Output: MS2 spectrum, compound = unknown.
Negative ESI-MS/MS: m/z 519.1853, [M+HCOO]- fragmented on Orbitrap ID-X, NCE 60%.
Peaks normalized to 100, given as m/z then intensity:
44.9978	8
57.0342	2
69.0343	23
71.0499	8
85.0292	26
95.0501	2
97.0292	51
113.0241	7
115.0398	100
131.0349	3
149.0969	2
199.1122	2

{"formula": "C25H30O9", "class": "Terpene lactones", "smiles": "C=C1CC(OC(=O)C(=CCO)COC(=O)C(C)=CCO)C2C(=C)C(=O)OC2C2C(C)C(=O)CC12"}
